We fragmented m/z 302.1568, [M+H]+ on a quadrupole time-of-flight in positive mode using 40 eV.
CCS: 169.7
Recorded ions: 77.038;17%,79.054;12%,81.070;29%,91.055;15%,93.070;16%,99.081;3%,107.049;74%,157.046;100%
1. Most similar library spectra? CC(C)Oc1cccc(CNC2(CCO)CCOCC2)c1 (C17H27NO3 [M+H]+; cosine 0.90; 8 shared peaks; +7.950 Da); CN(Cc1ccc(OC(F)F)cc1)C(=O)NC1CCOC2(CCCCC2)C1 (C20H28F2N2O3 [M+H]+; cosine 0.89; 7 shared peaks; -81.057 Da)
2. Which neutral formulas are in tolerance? C8H21F2N7OS (-0.4 ppm), C15H21F2NO3 (+1.9 ppm), C13H23F4NS (+2.6 ppm), C10H25ClFN5S (-2.7 ppm), C10H22ClF2N5O (+4.7 ppm); 23 CHNOPSFCl formulas within 10 ppm
3. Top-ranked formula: C15H21F2NO3
4. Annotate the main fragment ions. 157.046 C8H7F2O+, 107.049 C7H7O+, 93.070 C7H9+, 81.070 C6H9+, 77.038 C6H5+
5. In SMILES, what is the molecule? OCCC1(NCc2ccc(OC(F)F)cc2)CCOCC1
